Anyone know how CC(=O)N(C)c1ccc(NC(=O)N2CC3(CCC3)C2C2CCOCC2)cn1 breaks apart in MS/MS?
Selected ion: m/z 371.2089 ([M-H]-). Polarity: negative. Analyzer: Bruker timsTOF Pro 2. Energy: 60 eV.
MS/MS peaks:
ABUNDANT, above 30% of base peak: 107.049 [C7H7O-] 134.036 [C6H4N3O-] 149.060 [C9H9O2-]
LESS ABUNDANT, 5-30%: 122.072 [C6H8N3-] 133.029 148.051 [C7H6N3O-] 164.083 [C8H10N3O-]
LOW ABUNDANCE, below 5%: 132.044 [C8H6NO-]
CCS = 223.3
